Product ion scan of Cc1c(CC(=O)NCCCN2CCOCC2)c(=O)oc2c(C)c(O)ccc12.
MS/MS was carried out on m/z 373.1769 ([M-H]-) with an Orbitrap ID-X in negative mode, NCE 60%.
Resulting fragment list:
productMz 123.044 abundance 331
productMz 144.057 abundance 231 assignment C10H8O-
productMz 159.080 abundance 890 assignment C11H11O-
productMz 161.060 abundance 511 assignment C10H9O2-
productMz 201.054 abundance 999 assignment C12H9O3-
productMz 202.062 abundance 526 assignment C12H10O3-
productMz 203.070 abundance 864 assignment C12H11O3-
productMz 229.049 abundance 194 assignment C13H9O4-
